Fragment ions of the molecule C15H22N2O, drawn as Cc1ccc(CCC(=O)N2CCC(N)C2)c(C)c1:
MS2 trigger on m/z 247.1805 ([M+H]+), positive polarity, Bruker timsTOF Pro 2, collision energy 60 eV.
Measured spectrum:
[m/z 70.0662 relInt 7 / m/z 77.0396 relInt 21 / m/z 79.0550 relInt 7 / m/z 87.0930 relInt 3 / m/z 91.0554 relInt 100 / m/z 93.0708 relInt 8 / m/z 103.0551 relInt 24 / m/z 104.0628 relInt 26 / m/z 105.0708 relInt 9 / m/z 115.0552 relInt 19 / m/z 117.0706 relInt 29 / m/z 119.0864 relInt 97 / m/z 131.0858 relInt 4 / m/z 133.1013 relInt 3]
